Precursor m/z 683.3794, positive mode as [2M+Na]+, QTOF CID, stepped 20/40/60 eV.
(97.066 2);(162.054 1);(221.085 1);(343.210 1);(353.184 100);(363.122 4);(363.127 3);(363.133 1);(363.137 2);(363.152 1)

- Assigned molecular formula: C19H26N2O3
- Precursor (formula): C38H52N4NaO6+
- Contained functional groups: methoxy, urea, benzene ring
- SMILES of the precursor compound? COc1ccc2c(c1)CCCC2CNC(=O)NC1CC2CCC1O2
- Assigned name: 1-[(6-methoxy-1,2,3,4-tetrahydronaphthalen-1-yl)methyl]-3-{7-oxabicyclo[2.2.1]heptan-2-yl}urea
